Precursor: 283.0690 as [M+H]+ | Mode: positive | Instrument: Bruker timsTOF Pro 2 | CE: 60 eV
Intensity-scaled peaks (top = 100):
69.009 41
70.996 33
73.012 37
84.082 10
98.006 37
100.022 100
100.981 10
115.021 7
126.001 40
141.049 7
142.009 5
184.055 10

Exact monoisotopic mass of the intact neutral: 282.0609
Suggest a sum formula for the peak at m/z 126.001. C5H4NOS+
Identify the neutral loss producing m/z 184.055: C4H5NS
Formula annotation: C11H14N4OS2
Calc. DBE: 7
Which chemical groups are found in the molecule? amide; thiazole
Structure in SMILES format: Cc1ncsc1C(=O)Nc1nnc(CC(C)C)s1
